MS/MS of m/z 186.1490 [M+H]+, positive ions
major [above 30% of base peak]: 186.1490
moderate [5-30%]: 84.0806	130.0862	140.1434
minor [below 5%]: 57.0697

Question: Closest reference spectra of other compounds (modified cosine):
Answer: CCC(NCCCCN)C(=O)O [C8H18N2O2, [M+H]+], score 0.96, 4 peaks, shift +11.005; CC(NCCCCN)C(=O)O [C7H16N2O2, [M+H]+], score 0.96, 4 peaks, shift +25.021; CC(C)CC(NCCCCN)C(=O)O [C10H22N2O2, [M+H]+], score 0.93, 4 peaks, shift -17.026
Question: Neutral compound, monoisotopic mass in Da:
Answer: 185.1416
Question: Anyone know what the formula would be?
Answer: C10H19NO2
Question: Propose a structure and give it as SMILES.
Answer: CC(C)CN1CCCCC1C(=O)O
Question: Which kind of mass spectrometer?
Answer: Orbitrap ID-X
Question: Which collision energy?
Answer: 20% (normalized)
